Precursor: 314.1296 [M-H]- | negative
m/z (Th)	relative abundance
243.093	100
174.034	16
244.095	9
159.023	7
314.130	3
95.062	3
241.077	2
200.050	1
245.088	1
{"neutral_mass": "315.1365", "formula": "C12H21N5O3S", "name": "3-(1,2-dimethyl-1H-imidazole-4-sulfonamido)-N-ethylpyrrolidine-1-carboxamide", "smiles": "CCNC(=O)N1CCC(NS(=O)(=O)c2cn(C)c(C)n2)C1", "instrument": "Bruker timsTOF Pro 2", "collision_energy": "20/40/60 eV combined", "ccs": "180.6"}
